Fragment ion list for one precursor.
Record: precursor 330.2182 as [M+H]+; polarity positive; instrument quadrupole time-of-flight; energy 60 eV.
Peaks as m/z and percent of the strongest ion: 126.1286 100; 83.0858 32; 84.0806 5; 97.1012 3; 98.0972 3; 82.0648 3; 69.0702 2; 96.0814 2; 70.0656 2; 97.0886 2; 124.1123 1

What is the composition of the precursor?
C19H28N3O2+
Exercise: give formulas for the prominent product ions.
126.1286 C8H16N+, 98.0972 C6H12N+, 97.1012 C7H13+, 84.0806 C5H10N+, 83.0858 C6H11+
m/z 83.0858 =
C6H11+
What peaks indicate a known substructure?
84.0806 = tetrahydropyridinium (piperidine type)
Neutral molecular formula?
C19H27N3O2
Note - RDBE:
8
Groups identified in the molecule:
amide, lactam, tertiary amine, benzene ring, piperidine
Proposed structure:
CC1CC(C)CN(CC(=O)Nc2cccc(N3CCCC3=O)c2)C1
